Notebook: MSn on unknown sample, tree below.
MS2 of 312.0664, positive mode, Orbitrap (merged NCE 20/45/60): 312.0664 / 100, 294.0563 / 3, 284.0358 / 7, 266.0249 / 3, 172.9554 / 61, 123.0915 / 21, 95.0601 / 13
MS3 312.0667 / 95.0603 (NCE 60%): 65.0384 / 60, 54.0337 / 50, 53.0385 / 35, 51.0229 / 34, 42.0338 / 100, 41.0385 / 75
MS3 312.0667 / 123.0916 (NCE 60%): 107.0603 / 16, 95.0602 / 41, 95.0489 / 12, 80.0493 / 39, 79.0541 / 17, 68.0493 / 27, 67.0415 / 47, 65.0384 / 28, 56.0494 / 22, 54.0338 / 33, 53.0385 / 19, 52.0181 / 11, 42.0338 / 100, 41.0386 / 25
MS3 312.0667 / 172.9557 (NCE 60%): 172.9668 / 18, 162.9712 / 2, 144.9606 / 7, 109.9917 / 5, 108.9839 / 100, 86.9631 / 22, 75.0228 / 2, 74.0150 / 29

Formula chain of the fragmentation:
C14H16Cl2N3O+, minus C9H9Cl2NO gives C5H7N2+
C14H16Cl2N3O+, minus C7H5Cl2NO gives C7H11N2+
C14H16Cl2N3O+, minus C7H13N3 gives C7H3Cl2O+
Question: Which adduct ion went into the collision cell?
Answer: [M+H]+
Question: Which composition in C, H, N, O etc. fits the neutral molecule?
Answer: C14H15Cl2N3O
Question: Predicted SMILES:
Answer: CCn1nc(C)c(NC(=O)c2c(Cl)cccc2Cl)c1C
